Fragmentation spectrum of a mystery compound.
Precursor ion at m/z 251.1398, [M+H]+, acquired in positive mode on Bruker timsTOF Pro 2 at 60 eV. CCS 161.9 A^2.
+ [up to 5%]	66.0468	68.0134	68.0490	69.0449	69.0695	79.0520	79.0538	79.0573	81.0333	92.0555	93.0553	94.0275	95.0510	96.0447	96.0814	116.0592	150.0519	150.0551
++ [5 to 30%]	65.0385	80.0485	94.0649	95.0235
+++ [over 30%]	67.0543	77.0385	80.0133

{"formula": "C13H18N2O3", "smiles": "O=C(NC1CC(CO)C1)c1onc2c1CCCC2"}
